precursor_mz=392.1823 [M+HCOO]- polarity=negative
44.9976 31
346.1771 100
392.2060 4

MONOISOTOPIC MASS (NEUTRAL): 347.1845. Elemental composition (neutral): C18H25N3O4. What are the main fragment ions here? 346.1771 C18H24N3O4-, 44.9976 CHO2-. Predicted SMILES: c1cnc(OCC2CC2)cc1C(=O)NC1CCN(C(=O)OCC)CC1. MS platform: Orbitrap ID-X. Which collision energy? 20% (normalized).
